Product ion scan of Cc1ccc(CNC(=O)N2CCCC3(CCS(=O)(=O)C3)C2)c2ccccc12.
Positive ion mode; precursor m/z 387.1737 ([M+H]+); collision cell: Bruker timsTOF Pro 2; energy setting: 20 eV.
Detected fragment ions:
#MZ	Height	label
155.0861	8	C12H11+
216.0694	41	C9H14NO3S+
245.0962	100
387.1745	12	C21H27N2O3S+
CCS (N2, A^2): 255.8
